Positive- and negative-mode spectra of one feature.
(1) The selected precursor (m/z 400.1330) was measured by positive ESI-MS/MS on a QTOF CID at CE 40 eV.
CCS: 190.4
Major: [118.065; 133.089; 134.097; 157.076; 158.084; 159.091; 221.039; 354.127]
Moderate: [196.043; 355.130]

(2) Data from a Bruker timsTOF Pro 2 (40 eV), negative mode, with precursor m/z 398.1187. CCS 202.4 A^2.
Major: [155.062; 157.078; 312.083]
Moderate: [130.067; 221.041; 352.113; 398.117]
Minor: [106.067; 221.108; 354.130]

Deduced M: 399.1257 from 400.1330 as [M+H]+; 399.1260 from 398.1187 as [M-H]-.
1. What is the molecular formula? C20H21N3O4S
2. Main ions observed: from the [M-H]- precursor, 352.113 C19H18N3O2S-, 312.083 C16H14N3O2S-, 157.078 C10H9N2-, 155.062 C10H7N2-, 130.067 C9H8N-
3. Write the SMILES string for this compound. Cc1ccc(-n2cc(S(=O)(=O)Nc3ccc(C(C)(C)C(=O)O)cc3)cn2)cc1
4. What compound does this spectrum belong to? 2-methyl-2-{4-[1-(4-methylphenyl)-1H-pyrazole-4-sulfonamido]phenyl}propanoic acid
